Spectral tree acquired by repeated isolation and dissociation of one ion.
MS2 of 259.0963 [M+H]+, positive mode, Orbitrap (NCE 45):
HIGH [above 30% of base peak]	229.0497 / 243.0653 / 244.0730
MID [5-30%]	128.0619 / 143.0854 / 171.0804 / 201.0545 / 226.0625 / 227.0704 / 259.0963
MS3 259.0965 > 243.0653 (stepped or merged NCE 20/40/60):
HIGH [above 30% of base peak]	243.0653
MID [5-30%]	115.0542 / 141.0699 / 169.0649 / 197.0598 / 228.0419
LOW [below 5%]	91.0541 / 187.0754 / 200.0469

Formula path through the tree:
C15H15O4+ -(CH4)-> C14H11O4+
Formula: C15H14O4
Class: Phenylpropanoids and polyketides > Coumarins and derivatives > Pyranocoumarins
Smiles: COc1c2c(cc3ccc(=O)oc13)C=CC(C)(C)O2
Name: Luvangetin
Main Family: Rutaceae
